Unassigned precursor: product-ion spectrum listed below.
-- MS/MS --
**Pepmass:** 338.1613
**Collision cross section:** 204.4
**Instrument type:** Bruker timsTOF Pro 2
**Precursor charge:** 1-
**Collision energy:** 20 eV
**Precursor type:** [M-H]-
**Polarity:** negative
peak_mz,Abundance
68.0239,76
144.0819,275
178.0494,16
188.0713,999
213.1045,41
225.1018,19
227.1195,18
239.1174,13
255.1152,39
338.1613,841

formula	C18H21N5O2
smiles	Cc1ccc2[nH]c(C(=O)N3CCOC(Cn4ccnn4)C3)cc2c1C
